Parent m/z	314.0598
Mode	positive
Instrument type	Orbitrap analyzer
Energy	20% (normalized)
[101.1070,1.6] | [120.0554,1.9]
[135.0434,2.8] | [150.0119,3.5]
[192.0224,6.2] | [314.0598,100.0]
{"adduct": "[M+H]+", "candidate_formulas": "C15H8F5NO (-0.3 ppm), C15H11N3O3S (+1.3 ppm), C10H14F3N3OS2 (-1.6 ppm); 37 CHNOPSFCl formulas within 5 ppm", "formula": "C15H11N3O3S", "fragments": "192.0224 C8H6N3OS+; 150.0119 C6H4N3S+", "smiles": "O=C(CSc1nnc2ccccn12)c1ccc2c(c1)OCO2"}
